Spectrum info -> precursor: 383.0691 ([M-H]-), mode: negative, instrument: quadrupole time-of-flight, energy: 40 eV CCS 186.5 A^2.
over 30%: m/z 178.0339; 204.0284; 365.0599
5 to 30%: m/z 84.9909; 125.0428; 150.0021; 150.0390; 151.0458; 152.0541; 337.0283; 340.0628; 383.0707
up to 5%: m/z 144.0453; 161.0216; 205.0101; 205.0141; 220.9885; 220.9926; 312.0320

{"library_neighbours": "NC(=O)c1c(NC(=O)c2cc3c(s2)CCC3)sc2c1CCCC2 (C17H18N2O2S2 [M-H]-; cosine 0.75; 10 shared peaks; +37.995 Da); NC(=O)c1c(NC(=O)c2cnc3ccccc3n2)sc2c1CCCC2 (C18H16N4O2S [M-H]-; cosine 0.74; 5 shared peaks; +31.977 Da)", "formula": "C17H15F3N2O3S", "fragments": "365.0599 C17H12F3N2O2S-, 340.0628 C16H13F3NO2S-, 150.0021 C7H4NOS-", "neutral_losses": "H2O (water) to 365.0599; CHNO (isocyanic acid) to 340.0628", "rdbe": "10", "smiles": "NC(=O)c1c(NC(=O)c2ccc(OC(F)(F)F)cc2)sc2c1CCCC2", "name": "2-[4-(trifluoromethoxy)benzamido]-4,5,6,7-tetrahydro-1-benzothiophene-3-carboxamide"}
